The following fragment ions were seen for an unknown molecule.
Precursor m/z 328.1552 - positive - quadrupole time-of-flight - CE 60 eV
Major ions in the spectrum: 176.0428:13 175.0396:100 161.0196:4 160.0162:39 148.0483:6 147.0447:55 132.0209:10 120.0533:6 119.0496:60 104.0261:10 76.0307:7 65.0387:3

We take [M+H]+, so the intact neutral weighs 328.1552 - 1.0073 = 327.1479 Da.
Only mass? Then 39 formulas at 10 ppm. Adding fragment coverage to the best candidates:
C19H21NO4 +2.6 ppm, 91%
C13H22N5O3P +5.8 ppm, 92%
C12H18FN7O3 +7.4 ppm, 92%
Parsimony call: C19H21NO4 (+2.6 ppm, RDBE 10) beats C13H22N5O3P, which covers the fragments equally but needs more heteroatom kinds.
Annotated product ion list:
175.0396 C10H7O3+, loss of C9H15NO
147.0447 C9H7O2+, loss of C10H15NO2
132.0209 C8H4O2+, loss of C11H18NO2
119.0496 C8H7O+, loss of C11H15NO3
104.0261 C7H4O+, loss of C12H18NO3
76.0307 C6H4+, loss of C13H18NO4
65.0387 C5H5+, loss of C14H17NO4
Annotated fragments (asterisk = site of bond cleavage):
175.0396 *C(=O)c1coc2ccc(OC)cc12
147.0447 *c1coc2ccc(OC)cc12
132.0209 *Oc1ccc2occ(*)c2c1
119.0496 *c1ccc2occ(*)c2c1
Everything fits COc1ccc2occ(C(=O)N3CC4CC5CC4C3C5OC)c2c1, a C19H21NO4 molecule.
